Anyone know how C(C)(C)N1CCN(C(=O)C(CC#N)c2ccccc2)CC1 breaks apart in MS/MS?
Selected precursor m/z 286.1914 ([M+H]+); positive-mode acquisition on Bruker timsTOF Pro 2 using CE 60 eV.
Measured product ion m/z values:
[77.038,34] (C6H5+)
[85.076,4] (C4H9N2+)
[87.091,19] (C4H11N2+)
[90.047,4] (C7H6+)
[103.055,100] (C8H7+)
[118.042,11]
[130.065,81] (C9H8N+)
[161.084,8] (C10H11NO+)
